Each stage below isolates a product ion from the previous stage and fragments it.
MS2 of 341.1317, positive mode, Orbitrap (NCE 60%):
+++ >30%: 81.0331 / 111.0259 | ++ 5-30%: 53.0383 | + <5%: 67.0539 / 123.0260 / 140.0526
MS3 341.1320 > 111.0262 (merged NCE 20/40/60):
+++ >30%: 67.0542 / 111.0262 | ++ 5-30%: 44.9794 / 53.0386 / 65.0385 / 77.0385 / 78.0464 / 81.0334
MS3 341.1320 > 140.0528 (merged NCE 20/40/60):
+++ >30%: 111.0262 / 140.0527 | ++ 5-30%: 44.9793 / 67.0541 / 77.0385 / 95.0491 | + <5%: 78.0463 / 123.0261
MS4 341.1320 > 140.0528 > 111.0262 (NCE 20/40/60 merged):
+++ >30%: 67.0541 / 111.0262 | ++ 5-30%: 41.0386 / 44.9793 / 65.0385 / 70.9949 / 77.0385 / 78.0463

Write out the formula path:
C19H21N2O2S+ -(C13H14N2O2)-> C6H7S+
C19H21N2O2S+ -(C12H11NO2)-> C7H10NS+ -(CH3N)-> C6H7S+
Adduct: [M+H]+
Formula: C19H20N2O2S
Smiles: Cc1ccccc1NC(=O)N(CCc1cccs1)Cc1ccco1
